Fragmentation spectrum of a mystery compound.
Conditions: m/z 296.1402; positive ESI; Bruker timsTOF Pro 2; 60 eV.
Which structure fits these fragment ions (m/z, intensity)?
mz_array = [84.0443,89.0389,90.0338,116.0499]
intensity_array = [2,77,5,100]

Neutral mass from [M+H]+: 296.1402 - 1.0073 = 295.1329 Da.
Taking C17H17N3O2 from the 22 candidates at 10 ppm (+2.9 ppm error, RDBE 11).
Fragment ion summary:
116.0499 C8H6N+, loss of C9H12N2O2
90.0338 C6H4N+, loss of C11H14N2O2
89.0389 C7H5+, loss of C10H13N3O2
Solution: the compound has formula C17H17N3O2 and SMILES CC#CCNC(=O)C1CCC(=O)N1Cc1cccc(C#N)c1.
Stereo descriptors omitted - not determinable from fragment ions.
